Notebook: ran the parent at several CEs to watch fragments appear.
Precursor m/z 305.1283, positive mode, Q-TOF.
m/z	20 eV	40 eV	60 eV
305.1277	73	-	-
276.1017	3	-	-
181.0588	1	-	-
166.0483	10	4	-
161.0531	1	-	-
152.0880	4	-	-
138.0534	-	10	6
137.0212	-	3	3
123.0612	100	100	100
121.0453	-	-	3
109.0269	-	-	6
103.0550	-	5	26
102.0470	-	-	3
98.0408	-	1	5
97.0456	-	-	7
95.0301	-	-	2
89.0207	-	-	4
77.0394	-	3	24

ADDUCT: [M+H]+
FRAGMENTS: 166.0483 C6H7F3NO+
FORMULA: C14H16F4N2O
SMILES: Cc1cc(CNC(=O)C2CNCC2C(F)(F)F)ccc1F
NAME: (3S,4S)-N-[(4-fluoro-3-methylphenyl)methyl]-4-(trifluoromethyl)pyrrolidine-3-carboxamide
